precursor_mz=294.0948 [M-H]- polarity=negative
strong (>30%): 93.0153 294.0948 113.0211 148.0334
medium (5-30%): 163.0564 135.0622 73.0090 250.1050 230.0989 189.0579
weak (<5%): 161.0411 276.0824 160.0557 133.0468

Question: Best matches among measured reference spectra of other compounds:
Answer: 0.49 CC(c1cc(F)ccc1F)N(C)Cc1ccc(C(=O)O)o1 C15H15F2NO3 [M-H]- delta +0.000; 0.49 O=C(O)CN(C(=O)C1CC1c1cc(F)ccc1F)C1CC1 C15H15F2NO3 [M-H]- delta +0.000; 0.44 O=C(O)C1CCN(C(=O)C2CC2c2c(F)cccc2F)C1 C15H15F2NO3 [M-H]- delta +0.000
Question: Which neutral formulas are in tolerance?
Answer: C15H15F2NO3 (+0.3 ppm), C10H21N3O3S2 (-1.2 ppm), C15H18FNO2S (-7.3 ppm), C21H13NO (+8.0 ppm), C9H18ClN5O4 (-9.0 ppm); 32 CHNOPSFCl formulas within 10 ppm
Question: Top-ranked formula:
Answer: C15H15F2NO3
Question: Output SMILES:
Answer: O=C(O)C1CC1C(=O)NC(c1cc(F)ccc1F)C1CC1
Question: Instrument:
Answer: Bruker timsTOF Pro 2
Question: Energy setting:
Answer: 20/40/60 eV combined
Question: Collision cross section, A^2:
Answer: 167.1
